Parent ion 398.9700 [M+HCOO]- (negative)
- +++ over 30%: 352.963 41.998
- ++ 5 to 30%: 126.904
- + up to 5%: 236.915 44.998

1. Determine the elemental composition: C9H11IN2O5
2. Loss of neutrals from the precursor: CH2O2 (formic acid from the adduct) to 352.963
3. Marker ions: 126.904 = iodide, 41.998 = cyanate
4. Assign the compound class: Pyrimidine 2-deoxyribonucleosides
5. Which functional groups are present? alcohol, pyrimidine
6. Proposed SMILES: O=c1[nH]c(=O)n(C2CC(O)C(CO)O2)cc1I
7. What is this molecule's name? idoxuridine
8. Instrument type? Orbitrap ID-X
9. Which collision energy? merged NCE 15/20/60
